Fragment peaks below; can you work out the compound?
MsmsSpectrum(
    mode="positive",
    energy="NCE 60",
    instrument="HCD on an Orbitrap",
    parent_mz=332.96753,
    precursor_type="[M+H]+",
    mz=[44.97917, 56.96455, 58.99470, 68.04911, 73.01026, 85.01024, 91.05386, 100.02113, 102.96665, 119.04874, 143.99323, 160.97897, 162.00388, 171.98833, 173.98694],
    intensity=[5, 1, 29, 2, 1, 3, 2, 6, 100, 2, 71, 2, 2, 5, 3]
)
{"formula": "C12H10Cl2N2OS2", "name": "N-(2,6-dichlorophenyl)-2-[(4-methyl-1,3-thiazol-2-yl)sulfanyl]acetamide", "smiles": "Cc1csc(SCC(=O)Nc2c(Cl)cccc2Cl)n1"}
